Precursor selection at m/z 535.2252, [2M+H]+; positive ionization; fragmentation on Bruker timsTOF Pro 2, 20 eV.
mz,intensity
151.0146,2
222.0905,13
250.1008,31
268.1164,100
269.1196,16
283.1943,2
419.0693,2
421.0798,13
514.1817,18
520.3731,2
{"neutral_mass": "267.1082", "formula": "C11H16F3NO3", "fragments": "268.1164 C11H17F3NO3+"}
